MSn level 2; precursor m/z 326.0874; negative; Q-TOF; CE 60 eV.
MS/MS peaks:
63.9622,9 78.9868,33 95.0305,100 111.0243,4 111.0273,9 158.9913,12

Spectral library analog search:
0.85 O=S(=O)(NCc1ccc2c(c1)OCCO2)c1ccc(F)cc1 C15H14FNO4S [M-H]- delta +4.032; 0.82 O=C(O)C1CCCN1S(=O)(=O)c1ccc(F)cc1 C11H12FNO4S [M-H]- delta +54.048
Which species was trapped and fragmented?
[M-H]-
What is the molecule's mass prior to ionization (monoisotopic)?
327.0941
Candidate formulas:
C15H18FNO4S (+1.9 ppm), C10H21N3O5S2 (+7.4 ppm), C15H19ClFN3S (-7.8 ppm); 62 CHNOPSFCl formulas within 10 ppm
Anyone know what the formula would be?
C15H18FNO4S
Fragment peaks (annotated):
95.0305 C6H4F-, 78.9868 CH3O2S-, 63.9622 O2S-
Ring/double-bond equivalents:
7
Best-matching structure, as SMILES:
O=C(NCCS(=O)(=O)c1ccc(F)cc1)C1CC12CCOC2
Chemical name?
N-[2-(4-fluorobenzenesulfonyl)ethyl]-5-oxaspiro[2.4]heptane-1-carboxamide
